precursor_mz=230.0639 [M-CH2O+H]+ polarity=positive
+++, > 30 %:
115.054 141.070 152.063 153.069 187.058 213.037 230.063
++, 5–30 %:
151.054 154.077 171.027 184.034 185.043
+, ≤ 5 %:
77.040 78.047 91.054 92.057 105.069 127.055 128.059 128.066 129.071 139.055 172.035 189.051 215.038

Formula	C14H13NO2S
Precursor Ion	C13H12NOS+
Smiles	CONC(=O)c1cc2c(s1)-c1ccccc1CC2
Instrument	Bruker timsTOF Pro 2
Collision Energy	20/40/60 eV combined
Ccs	149.5
